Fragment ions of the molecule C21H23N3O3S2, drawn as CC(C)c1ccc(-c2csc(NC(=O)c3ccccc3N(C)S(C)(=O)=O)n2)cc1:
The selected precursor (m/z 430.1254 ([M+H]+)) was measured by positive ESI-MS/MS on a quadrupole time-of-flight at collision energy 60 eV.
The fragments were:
77.039   7 C6H5+ / 79.054   6 C6H7+ / 91.054   13 C7H7+ / 104.050   11 C7H6N+ / 105.057   10 C7H7N+ / 106.065   22 C7H8N+ / 116.050   30 C8H6N+ / 132.045   3 C8H6NO+ / 133.052   4 C8H7NO+ / 134.060   100 C8H8NO+ / 147.056   7 C8H7N2O+ / 203.064   16 C11H11N2S+ / 261.090   5 / 276.113   8 / 302.129   7 / 303.136   6 / 318.160   5
Collision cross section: 205.0
